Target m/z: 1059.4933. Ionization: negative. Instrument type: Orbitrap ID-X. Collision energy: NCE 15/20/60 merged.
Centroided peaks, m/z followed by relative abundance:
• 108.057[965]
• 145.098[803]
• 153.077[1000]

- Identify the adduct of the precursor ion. [M+Cl]-
- Exact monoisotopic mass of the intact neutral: 1024.5243
- Neutral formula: C50H68N14O10
- Class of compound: Organic acids and derivatives > Carboxylic acids and derivatives > Amino acids, peptides, and analogues
- Can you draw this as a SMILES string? C(CN=C(N)N)CC1NC(=O)C(Cc2ccccc2)NC(=O)C(Cc2cnc[nH]2)NC(=O)C(NC(=O)C(CCCC)NC(C)=O)CC(=O)NCCCCC(C(=O)O)NC(=O)C(Cc2c[nH]c3ccccc23)NC1=O
- Title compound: Bremelanotide
